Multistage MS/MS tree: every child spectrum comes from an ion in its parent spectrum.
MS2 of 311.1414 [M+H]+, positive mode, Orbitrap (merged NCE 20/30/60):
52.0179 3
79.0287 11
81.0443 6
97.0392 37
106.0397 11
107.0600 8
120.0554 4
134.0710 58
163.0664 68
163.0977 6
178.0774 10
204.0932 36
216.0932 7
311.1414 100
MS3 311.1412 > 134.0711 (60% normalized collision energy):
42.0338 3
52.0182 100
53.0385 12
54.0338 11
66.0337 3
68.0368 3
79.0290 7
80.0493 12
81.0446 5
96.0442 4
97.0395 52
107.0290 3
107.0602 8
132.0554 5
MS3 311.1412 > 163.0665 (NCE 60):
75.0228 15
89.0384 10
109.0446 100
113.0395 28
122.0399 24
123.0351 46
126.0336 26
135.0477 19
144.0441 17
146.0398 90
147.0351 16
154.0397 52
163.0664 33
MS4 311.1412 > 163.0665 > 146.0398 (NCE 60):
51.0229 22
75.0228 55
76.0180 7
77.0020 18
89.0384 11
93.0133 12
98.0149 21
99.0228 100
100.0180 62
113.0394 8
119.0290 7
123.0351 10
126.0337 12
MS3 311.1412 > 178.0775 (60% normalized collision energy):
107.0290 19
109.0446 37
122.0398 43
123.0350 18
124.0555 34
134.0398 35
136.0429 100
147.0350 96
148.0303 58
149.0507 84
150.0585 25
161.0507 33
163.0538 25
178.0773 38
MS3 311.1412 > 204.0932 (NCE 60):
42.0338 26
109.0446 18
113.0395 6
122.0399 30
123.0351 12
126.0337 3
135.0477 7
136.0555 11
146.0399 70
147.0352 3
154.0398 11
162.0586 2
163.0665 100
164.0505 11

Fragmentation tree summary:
C16H16FN6+ -(C9H8FN3)-> C7H8N3+
C16H16FN6+ -(C7H7N3)-> C9H9FN3+
C16H16FN6+ -(C5H5N3)-> C11H11FN3+
1. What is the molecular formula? C16H15FN6
2. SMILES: N1(c2cnccn2)CC(N(C)c2ncnc3ccc(F)cc23)C1
